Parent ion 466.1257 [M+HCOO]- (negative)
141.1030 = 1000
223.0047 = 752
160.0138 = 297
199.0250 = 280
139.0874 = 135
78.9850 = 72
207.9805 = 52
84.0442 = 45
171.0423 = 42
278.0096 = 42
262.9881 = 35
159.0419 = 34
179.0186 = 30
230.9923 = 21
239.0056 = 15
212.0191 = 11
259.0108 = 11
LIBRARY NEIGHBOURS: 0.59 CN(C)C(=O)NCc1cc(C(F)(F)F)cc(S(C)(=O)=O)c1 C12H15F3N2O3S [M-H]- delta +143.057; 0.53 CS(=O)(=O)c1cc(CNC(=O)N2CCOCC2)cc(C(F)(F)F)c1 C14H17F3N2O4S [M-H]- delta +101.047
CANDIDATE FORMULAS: C17H26Cl2FN5S (+1.2 ppm), C17H22F3N3O4S (-1.9 ppm), C17H25F2N3O3S2 (-7.2 ppm), C18H29ClNO4PS (+7.5 ppm); 193 CHNOPSFCl formulas within 10 ppm
FORMULA: C17H22F3N3O4S
GROUPS: amide; sulfone; urea; benzene ring; piperidine; trifluoromethyl
SMILES: CC(=O)NC1CCN(C(=O)NCc2cc(C(F)(F)F)cc(S(C)(=O)=O)c2)CC1
INSTRUMENT: Bruker timsTOF Pro 2
COLLISION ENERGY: 60 eV
CCS: 197.3
